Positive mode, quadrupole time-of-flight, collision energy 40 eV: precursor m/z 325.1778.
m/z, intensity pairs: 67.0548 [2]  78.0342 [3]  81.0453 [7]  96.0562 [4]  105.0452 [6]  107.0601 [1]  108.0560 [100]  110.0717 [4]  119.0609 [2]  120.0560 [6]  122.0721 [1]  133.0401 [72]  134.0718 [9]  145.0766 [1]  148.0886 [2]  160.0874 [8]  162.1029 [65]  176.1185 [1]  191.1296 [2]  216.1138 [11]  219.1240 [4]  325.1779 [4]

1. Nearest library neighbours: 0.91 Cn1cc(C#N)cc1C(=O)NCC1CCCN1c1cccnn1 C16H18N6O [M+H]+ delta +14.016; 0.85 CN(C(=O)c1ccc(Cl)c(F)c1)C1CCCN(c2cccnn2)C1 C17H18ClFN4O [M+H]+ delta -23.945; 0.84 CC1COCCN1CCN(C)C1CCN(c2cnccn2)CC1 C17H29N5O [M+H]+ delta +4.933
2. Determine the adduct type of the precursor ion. [M+H]+
3. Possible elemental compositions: C17H20N6O (+2.0 ppm), C9H21F5N6O (+2.5 ppm), C12H26FN4O3P (-6.6 ppm); 35 CHNOPSFCl formulas within 10 ppm
4. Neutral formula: C17H20N6O
5. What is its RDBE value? 11
6. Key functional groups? amide, nitrile, pyrrolidine
7. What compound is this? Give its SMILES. n1cccc(N2CCCC2CN(C)C(=O)c2cc(C#N)cn2C)n1
8. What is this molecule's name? 4-cyano-N,1-dimethyl-N-{[1-(pyridazin-3-yl)pyrrolidin-2-yl]methyl}-1H-pyrrole-2-carboxamide
